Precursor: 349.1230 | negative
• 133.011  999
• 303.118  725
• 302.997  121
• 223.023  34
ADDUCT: [M+HCOO]-
FORMULA: C16H20N2O2S
SMILES: CC(NC(=O)NC1CCOCC1)c1cc2ccccc2s1
NAME: 3-[1-(1-benzothiophen-2-yl)ethyl]-1-(oxan-4-yl)urea
INSTRUMENT: Bruker timsTOF Pro 2
COLLISION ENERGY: 20/40/60 eV combined
CCS: 188.3
